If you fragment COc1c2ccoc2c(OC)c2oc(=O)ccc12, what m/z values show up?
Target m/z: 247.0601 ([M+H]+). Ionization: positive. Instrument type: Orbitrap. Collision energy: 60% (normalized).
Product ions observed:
95.013 133
105.034 75
133.029 74
159.007 64
161.024 269
189.019 437 C10H5O4+
217.014 999 C11H5O5+
